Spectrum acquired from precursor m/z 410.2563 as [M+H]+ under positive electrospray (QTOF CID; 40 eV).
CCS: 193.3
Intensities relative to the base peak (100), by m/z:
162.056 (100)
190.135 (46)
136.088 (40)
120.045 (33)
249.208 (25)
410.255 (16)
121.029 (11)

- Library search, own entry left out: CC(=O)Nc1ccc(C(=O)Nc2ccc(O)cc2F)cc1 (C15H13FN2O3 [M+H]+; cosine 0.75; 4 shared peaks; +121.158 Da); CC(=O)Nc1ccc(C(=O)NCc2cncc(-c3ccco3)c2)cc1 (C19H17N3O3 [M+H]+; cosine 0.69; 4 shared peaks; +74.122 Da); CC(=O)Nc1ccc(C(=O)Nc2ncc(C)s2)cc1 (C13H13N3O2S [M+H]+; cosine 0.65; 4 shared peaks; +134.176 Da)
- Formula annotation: C23H31N5O2
- Composition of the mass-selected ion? C23H32N5O2+
- Give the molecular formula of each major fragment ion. 249.208 C14H25N4+; 190.135 C11H16N3+; 162.056 C9H8NO2+; 136.088 C7H10N3+; 120.045 C7H6NO+
- From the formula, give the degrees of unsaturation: 11
- Detected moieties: amide; benzene ring; piperidine; pyrimidine
- Connectivity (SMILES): CCCN(C(=O)c1ccc(NC(C)=O)cc1)C1CCN(c2cc(C)nc(C)n2)CC1
